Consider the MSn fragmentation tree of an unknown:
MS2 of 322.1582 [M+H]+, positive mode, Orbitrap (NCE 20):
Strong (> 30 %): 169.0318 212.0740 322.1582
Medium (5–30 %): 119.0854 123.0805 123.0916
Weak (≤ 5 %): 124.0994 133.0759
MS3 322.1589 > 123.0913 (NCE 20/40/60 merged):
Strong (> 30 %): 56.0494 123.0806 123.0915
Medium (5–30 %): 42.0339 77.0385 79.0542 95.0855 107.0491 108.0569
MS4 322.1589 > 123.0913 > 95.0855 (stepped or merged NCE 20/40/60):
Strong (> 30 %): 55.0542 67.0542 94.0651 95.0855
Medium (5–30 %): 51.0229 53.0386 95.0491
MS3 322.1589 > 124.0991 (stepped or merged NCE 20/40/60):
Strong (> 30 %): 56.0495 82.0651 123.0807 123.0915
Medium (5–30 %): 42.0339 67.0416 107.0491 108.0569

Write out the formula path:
C16H24N3O2S+ -(C9H13NO2S)-> C7H11N2+ -(N2)-> C7H11+
C16H24N3O2S+ -(C9H12NO2S)-> C7H12N2+
Formula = C16H23N3O2S
Smiles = Cc1ccc(C)c(S(=O)(=O)N(C)Cc2c(C)nn(C)c2C)c1
